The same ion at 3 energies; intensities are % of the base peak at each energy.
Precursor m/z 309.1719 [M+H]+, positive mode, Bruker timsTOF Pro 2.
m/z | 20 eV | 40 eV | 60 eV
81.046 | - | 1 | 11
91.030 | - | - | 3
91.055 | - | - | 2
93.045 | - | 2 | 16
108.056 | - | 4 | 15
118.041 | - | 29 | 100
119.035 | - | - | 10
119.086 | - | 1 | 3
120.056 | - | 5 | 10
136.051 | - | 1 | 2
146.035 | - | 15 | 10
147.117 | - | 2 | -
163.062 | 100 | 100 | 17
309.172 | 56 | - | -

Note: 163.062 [C7H7N4O+] is the top peak at low CE, replaced by 118.041 [C6H4N3+] once the energy is high.
- Assigned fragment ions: 163.062 C7H7N4O+; 146.035 C7H4N3O+; 120.056 C6H6N3+; 118.041 C6H4N3+
- Which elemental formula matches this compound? C18H20N4O
- Canonical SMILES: CCc1ccc(C(C)(C)NC(=O)c2ccc3nncn3c2)cc1
